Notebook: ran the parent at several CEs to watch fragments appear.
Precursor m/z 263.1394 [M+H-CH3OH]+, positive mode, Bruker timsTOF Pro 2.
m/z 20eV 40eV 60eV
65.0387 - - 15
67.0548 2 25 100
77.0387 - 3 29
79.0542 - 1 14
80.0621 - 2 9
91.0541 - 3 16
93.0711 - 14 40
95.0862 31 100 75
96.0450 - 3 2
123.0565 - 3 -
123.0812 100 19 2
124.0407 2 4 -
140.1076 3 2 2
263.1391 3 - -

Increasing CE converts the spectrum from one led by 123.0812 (C8H11O+) to one led by 67.0548 (C5H7+).
Identify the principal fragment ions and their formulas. 123.0812 C8H11O+, 95.0862 C7H11+, 93.0711 C7H9+, 91.0541 C7H7+, 79.0542 C6H7+, 77.0387 C6H5+, 67.0548 C5H7+, 65.0387 C5H5+
What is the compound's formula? C15H22N2O4
Top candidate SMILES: C(C(=O)NC1CCCCCC1C(=O)OC)c1cc(C)on1
